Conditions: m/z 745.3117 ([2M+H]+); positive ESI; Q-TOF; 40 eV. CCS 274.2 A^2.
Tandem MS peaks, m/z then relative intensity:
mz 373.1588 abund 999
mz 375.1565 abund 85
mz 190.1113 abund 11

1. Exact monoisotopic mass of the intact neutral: 372.1508
2. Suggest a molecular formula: C20H24N2O3S
3. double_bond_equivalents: 10
4. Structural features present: amide; aniline nitrogen; sulfonamide; benzene ring; pyrrolidine
5. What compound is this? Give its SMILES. Cc1cc(C)c(S(=O)(=O)Nc2ccc(C(=O)N3CCCC3)cc2)c(C)c1
